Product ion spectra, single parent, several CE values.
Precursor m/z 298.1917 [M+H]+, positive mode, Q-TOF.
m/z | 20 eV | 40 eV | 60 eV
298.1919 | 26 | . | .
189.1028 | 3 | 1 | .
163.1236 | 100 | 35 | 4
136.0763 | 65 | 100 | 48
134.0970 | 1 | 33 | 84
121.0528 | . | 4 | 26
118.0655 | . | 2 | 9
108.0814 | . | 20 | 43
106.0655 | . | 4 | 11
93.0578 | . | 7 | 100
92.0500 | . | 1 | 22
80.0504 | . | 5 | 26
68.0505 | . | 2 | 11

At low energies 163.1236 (C10H15N2+) dominates the spectrum; 93.0578 (C6H7N+) does so at high energies.
FORMULA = C18H23N3O
SMILES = CC(C)c1[nH]ccc1C(=O)N1CCCC(c2ccccn2)C1
